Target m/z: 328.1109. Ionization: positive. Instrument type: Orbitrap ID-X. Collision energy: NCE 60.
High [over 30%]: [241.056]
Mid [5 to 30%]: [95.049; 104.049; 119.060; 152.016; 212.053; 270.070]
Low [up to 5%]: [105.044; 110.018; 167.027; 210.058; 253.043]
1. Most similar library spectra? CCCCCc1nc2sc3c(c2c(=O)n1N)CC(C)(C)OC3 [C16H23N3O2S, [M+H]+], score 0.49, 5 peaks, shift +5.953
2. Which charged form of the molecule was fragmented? [M+H]+
3. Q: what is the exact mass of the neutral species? 327.1041
4. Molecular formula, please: C17H17N3O2S
5. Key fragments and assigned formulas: 270.070 C14H12N3OS+, 253.043 C14H9N2OS+
6. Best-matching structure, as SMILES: CC1(C)Cc2c(sc3nc(-c4ccccc4)n(N)c(=O)c23)CO1
